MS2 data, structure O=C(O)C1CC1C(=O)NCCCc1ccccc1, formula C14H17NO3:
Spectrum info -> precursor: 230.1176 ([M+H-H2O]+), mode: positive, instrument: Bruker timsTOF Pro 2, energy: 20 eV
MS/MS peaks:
high (> 30 %): 91.0544 [C7H7+]; 124.0394 [C6H6NO2+]; 152.0714 [C8H10NO2+]; 230.1185 [C14H16NO2+]
mid (5–30 %): 95.0131 [C5H3O2+]; 112.0393 [C5H6NO2+]; 119.0855 [C9H11+]
low (≤ 5 %): 97.0291 [C5H5O2+]; 117.0723; 126.0550 [C6H8NO2+]; 202.1232 [C13H16NO+]
